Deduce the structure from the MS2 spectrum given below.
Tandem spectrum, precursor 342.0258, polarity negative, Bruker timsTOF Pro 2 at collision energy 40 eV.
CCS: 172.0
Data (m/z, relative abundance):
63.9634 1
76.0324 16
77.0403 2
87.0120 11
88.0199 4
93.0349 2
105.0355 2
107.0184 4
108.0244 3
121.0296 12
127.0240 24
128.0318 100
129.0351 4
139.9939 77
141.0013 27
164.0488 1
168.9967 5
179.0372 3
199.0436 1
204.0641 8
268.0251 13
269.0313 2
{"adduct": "[M-H]-", "formula": "C14H11F2NO5S", "smiles": "COc1ccc(S(=O)(=O)Nc2ccc(F)c(F)c2)cc1C(=O)O", "name": "5-[(3,4-difluorophenyl)sulfamoyl]-2-methoxybenzoic acid"}
